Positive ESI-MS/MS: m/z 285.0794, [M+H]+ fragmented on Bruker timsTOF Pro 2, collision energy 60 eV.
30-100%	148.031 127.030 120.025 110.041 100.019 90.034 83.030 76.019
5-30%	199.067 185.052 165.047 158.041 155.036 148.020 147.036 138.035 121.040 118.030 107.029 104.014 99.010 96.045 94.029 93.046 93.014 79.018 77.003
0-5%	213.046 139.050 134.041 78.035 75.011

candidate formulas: C11H18F2O2S2 (+1.7 ppm), C14H9FN4O2 (+4.1 ppm), C10H14F2O7 (+4.8 ppm); 39 CHNOPSFCl formulas within 10 ppm
formula: C14H9FN4O2
groups: amide, benzene ring, pyridine, pyrimidine, aryl fluoride
smiles: O(c1cncc(C(N)=O)c1)c1ncnc2c(F)cccc12
